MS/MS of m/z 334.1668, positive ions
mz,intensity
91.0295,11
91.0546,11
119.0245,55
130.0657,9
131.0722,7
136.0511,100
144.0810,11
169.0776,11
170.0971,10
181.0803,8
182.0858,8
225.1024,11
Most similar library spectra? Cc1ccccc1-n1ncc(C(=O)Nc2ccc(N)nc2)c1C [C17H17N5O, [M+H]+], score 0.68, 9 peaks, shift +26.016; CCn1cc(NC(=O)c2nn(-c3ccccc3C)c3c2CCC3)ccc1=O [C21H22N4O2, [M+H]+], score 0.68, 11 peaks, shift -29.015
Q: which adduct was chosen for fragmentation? [M+H]+
Formula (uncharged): C19H19N5O
Neutral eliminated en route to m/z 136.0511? C13H14N2
What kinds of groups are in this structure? amide; benzene ring; pyridine; pyrazole
Putative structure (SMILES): Cc1ccccc1-n1nc(C(=O)Nc2ccc(N)nc2)c2c1CCC2
MS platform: Bruker timsTOF Pro 2
Energy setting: 60 eV
Collision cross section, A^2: 193.7
